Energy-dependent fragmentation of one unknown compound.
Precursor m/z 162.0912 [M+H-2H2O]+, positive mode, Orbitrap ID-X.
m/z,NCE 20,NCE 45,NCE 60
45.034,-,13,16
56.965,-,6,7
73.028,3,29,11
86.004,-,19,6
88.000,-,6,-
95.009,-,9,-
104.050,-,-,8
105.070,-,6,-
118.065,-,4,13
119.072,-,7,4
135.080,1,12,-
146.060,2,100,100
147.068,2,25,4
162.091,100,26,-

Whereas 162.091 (C10H12NO+) is the most intense fragment under gentle conditions, 146.060 (C9H8NO+) prevails under harsh ones.
Question: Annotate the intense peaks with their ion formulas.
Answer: 147.068 C9H9NO+; 146.060 C9H8NO+; 135.080 C9H11O+; 118.065 C8H8N+; 45.034 C2H5O+
Question: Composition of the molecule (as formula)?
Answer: C10H15NO3
Question: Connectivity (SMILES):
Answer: O=C(O)C1CC(=O)N(C2CCCC2)C1
